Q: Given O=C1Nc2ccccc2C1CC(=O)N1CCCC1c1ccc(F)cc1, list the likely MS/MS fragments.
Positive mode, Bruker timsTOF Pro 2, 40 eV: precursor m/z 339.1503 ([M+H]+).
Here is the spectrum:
masses: [109.046, 128.051, 129.071, 132.045, 146.061, 149.077, 166.103]
heights: [12, 26, 3, 3, 100, 45, 3]
annotation: ["C7H6F+", null, null, null, "C9H8NO+", "C10H10F+", "C10H13FN+"]
CCS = 175.2
